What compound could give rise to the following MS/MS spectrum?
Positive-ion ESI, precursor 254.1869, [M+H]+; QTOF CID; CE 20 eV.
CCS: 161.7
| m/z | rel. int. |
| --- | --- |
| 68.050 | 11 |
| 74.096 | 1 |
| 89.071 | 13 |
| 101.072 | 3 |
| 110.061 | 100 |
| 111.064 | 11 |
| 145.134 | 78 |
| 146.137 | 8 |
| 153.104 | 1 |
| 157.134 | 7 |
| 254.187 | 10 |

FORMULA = C13H23N3O2
SMILES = Cc1noc(C)c1CN(C)CC(=O)NC(C)(C)C
